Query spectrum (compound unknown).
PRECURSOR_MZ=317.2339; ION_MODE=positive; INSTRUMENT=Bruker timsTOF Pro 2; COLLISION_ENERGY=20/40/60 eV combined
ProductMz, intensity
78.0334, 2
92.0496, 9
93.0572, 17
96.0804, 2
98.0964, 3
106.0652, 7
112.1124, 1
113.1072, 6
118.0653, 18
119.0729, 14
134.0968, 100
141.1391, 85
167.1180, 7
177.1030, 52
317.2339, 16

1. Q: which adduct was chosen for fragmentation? [M+H]+
2. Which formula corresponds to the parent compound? C18H28N4O
3. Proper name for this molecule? 9-methyl-N-[2-methyl-1-(pyridin-2-yl)propyl]-3,9-diazabicyclo[4.2.1]nonane-3-carboxamide
4. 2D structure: CC(C)C(NC(=O)N1CCC2CCC(C1)N2C)c1ccccn1
